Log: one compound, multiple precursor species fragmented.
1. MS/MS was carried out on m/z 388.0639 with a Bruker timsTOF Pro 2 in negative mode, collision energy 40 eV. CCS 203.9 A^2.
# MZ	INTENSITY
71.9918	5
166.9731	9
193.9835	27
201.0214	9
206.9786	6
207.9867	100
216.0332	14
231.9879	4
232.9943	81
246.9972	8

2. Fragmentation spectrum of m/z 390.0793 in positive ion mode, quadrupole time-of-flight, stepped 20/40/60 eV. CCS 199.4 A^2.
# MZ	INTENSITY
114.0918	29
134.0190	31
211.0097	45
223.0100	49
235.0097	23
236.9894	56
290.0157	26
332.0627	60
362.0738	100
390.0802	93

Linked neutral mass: 389.0712 from 388.0639 as [M-H]-; 389.0720 from 390.0793 as [M+H]+
Question: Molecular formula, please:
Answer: C17H16ClN5O2S
Question: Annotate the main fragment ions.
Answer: from the [M-H]- precursor, 206.9786 C9H4ClN2S-; 193.9835 C9H5ClNS-
Question: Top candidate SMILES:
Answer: CC1(Cn2cc(C(=O)Nc3nc(-c4ccc(Cl)cc4)cs3)nn2)COC1
